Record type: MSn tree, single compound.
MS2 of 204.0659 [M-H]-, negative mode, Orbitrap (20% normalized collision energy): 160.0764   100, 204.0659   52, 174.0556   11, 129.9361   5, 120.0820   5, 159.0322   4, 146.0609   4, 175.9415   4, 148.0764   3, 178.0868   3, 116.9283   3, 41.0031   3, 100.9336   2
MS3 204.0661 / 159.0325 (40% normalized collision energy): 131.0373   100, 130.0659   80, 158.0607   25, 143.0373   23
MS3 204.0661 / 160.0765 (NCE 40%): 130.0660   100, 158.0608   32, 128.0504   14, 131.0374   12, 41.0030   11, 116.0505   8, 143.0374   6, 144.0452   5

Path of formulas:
C11H10NO3-, minus C2H5O gives C9H5NO2-
C11H10NO3-, minus CO2 gives C10H10NO-
- Write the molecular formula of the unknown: C11H11NO3
- Tentative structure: CN1C(=O)CCc2ccc(C(=O)O)cc21
